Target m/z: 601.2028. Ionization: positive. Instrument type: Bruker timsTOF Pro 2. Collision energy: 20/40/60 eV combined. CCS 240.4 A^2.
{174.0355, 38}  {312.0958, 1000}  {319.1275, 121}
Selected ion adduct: [2M+Na]+. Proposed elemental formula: C14H15N3O4. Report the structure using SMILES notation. Cc1cc(NC(=O)NCc2ccc3c(c2)OCCO3)no1.
